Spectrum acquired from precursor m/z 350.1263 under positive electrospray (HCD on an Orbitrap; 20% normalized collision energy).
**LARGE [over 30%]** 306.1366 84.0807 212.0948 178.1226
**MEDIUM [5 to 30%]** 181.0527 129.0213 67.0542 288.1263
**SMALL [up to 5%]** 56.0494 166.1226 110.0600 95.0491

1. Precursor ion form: [M+H]+
2. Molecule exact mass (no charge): 349.1193
3. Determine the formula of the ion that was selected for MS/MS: C17H21ClN3O3+
4. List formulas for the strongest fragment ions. 306.1366 C16H21ClN3O+; 212.0948 C10H15ClN3+; 181.0527 C9H10ClN2+; 178.1226 C11H16NO+; 84.0807 C5H10N+
5. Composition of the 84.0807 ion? C5H10N+
6. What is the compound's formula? C17H20ClN3O3
7. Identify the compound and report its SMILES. O=C(O)C1(C(=O)N2CCC(Nc3ncccc3Cl)CC2)CC=CC1
